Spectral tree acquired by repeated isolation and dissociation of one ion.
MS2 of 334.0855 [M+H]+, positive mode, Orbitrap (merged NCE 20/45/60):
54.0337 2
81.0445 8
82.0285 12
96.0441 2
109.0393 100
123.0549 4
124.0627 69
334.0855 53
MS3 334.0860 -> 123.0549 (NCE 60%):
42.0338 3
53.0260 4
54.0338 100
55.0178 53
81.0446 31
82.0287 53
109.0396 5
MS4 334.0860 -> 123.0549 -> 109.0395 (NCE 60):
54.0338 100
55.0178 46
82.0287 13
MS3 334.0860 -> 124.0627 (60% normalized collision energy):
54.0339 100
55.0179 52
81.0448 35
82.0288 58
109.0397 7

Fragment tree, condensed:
C15H16N3O4S+ -(C9H9NO3S)-> C6H7N2O+ -(CH2)-> C5H5N2O+
C15H16N3O4S+ -(C9H8NO3S)-> C6H8N2O+
{"formula": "C15H15N3O4S", "smiles": "C1C(=O)N(C)c2ccc(S(=O)(=O)Nc3ccc(OC)nc3)cc21"}
